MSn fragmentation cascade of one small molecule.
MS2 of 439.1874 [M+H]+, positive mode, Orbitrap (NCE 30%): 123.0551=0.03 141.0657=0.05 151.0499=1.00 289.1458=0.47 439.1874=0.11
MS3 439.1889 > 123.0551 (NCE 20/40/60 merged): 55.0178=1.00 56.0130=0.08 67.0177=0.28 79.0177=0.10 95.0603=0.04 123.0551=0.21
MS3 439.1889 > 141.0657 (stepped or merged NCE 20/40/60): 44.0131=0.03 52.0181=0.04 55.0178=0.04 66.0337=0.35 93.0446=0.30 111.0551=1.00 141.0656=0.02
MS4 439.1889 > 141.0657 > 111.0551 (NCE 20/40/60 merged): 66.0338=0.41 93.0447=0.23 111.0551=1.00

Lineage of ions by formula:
C22H24FN6O3+ -(C16H17FN4O2)-> C6H7N2O+
1. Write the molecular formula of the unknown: C22H23FN6O3
2. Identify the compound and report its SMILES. COc1ccc(-c2ncnc(N3CCN(C(=O)Cn4cnc(C)cc4=O)CC3)c2F)cc1
